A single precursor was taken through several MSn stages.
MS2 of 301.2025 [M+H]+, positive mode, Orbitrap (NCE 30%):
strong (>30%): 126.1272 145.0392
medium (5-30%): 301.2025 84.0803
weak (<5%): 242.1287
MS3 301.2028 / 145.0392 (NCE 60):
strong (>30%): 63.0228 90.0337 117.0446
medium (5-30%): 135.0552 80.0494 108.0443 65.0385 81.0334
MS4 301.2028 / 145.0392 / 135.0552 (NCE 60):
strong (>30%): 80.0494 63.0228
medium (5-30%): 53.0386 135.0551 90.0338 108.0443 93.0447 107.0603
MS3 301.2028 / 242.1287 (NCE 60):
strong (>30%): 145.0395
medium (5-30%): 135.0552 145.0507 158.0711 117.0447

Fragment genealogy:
C17H25N4O+, minus C9H20N2 gives C8H5N2O+
C17H25N4O+, minus C3H9N gives C14H16N3O+
Assigned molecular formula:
C17H24N4O
Structural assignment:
CC(C)N1CCC(N(C)C(=O)c2cnc3[nH]ccc3c2)CC1
